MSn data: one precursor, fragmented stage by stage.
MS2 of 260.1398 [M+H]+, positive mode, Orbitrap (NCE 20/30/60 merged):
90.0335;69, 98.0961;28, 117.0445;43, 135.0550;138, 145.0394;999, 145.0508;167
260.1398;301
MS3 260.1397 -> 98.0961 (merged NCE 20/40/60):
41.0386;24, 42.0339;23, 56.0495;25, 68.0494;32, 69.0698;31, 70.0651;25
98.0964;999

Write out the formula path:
C14H18N3O2+ -(C8H6N2O2)-> C6H12N+
1. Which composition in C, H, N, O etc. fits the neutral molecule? C14H17N3O2
2. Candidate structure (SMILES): c1c(C(=O)N2CCC(CO)CC2)ccc2[nH]ncc12
